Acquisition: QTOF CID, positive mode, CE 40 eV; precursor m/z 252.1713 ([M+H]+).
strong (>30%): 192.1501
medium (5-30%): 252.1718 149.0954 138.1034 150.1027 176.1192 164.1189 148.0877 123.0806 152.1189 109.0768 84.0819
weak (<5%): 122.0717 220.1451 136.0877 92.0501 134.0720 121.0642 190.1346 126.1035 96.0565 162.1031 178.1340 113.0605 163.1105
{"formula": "C13H21N3O2", "name": "methyl 3-(2-methylpropyl)-5H,6H,7H,8H,9H-[1,2,4]triazolo[4,3-a]azepine-7-carboxylate", "smiles": "COC(=O)C1CCc2nnc(CC(C)C)n2CC1"}
